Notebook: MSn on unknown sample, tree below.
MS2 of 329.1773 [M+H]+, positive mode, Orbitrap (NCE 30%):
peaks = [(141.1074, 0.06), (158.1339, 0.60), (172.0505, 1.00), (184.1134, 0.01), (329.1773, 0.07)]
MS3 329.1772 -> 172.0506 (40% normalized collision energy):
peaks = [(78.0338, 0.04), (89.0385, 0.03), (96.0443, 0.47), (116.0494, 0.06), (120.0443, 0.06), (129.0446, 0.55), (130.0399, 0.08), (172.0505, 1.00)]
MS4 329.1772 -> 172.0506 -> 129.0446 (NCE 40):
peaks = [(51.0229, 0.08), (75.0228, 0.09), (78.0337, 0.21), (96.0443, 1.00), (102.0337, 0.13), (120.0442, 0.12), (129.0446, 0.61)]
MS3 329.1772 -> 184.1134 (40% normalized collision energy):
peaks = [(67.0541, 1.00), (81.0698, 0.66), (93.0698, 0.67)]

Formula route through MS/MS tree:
C18H22FN4O+ -(C9H16FN)-> C9H6N3O+ -(CHNO)-> C8H5N2+
C18H22FN4O+ -(C8H7N3)-> C10H15FNO+
From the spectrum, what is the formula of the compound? C18H21FN4O
In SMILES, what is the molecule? O=C(Nc1cc2ccccc2nn1)N1C2CCC1CC(CCF)C2
